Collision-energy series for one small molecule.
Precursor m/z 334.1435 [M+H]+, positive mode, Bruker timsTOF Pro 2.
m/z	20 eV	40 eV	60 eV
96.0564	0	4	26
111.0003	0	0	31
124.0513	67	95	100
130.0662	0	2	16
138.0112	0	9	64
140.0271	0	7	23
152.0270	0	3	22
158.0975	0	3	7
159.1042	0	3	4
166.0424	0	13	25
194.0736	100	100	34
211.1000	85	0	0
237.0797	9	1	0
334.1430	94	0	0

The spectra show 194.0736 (C11H13ClN+) as the strongest signal at low energy, with 124.0513 (C5H6N3O+) taking its place at high energy.
fragments: 211.1000 C11H16ClN2+; 194.0736 C11H13ClN+; 166.0424 C9H9ClN+; 152.0270 C8H7ClN+; 140.0271 C7H7ClN+; 138.0112 C7H5ClN+; 130.0662 C9H8N+; 124.0513 C5H6N3O+
formula: C16H20ClN5O
smiles: Cn1ccc(NC(=O)NC2CCCN(c3ccccc3Cl)C2)n1
